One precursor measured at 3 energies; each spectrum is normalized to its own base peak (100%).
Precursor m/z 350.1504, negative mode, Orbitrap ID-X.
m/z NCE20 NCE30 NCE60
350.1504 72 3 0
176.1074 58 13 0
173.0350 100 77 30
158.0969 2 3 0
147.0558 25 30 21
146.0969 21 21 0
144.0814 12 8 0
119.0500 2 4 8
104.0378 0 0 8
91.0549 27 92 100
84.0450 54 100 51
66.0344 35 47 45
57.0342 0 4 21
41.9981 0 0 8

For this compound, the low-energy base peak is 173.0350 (C9H5N2O2-) and the high-energy base peak is 91.0549 (C7H7-).
1. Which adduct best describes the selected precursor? [M-H]-
2. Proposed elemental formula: C20H21N3O3
3. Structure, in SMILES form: Cc1nc2cc(NC(=O)N3CCOC(Cc4ccccc4)C3)ccc2o1
